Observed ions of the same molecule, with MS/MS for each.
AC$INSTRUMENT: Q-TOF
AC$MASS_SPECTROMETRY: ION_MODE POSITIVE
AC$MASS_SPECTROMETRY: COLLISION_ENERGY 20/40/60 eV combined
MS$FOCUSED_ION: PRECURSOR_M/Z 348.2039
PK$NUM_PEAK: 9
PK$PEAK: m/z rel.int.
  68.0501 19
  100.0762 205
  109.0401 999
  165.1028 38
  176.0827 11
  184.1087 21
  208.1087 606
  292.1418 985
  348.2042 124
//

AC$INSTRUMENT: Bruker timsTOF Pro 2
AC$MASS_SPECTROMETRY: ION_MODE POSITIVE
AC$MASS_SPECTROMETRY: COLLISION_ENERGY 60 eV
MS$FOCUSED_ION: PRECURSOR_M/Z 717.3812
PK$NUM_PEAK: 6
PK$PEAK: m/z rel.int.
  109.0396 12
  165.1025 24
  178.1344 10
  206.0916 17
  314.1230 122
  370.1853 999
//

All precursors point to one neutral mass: 347.1966 from 348.2039 as [M+H]+; 347.1960 from 717.3812 as [2M+Na]+.
FORMULA	C17H25N5O3
FRAGMENTS	from the [M+H]+ precursor, 292.1418 C13H18N5O3+, 208.1087 C10H14N3O2+, 165.1028 C9H13N2O+, 109.0401 C5H5N2O+, 100.0762 C5H10NO+
SMILES	COC1CC(c2nc(C)no2)N(C(=O)c2cc(C)n(C(C)(C)C)n2)C1
